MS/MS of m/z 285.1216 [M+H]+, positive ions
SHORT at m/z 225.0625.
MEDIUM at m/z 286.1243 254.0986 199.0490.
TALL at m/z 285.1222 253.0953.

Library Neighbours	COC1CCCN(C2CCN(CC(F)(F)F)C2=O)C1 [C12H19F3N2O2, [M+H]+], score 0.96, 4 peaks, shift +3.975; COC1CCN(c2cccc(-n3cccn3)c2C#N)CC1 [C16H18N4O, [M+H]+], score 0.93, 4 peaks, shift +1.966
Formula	C14H15F3N2O
Fragments	253.0953 C13H12F3N2+; 199.0490 C9H6F3N2+
Groups	methoxy, aniline nitrogen, nitrile, benzene ring, piperidine, trifluoromethyl
Smiles	COC1CCN(c2ccc(C#N)c(C(F)(F)F)c2)CC1
Instrument	Bruker timsTOF Pro 2
Collision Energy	20 eV
Ccs	164.2
